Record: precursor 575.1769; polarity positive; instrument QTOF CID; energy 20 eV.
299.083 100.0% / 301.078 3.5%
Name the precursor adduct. [2M+Na]+. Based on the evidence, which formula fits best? C14H16N2O2S. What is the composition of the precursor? C28H32N4NaO4S2+.
